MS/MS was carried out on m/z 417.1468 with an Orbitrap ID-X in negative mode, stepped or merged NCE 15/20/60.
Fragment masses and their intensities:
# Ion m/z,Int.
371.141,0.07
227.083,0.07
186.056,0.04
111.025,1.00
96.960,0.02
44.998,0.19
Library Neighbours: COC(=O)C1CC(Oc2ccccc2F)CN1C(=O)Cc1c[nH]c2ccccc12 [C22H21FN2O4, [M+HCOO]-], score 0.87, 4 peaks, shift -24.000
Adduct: [M+HCOO]-
Formula: C20H21FN2O4
Precursor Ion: C21H22FN2O6-
Smiles: COC(=O)C1CC(Oc2ccccc2F)CN1C(=O)Nc1cccc(C)c1
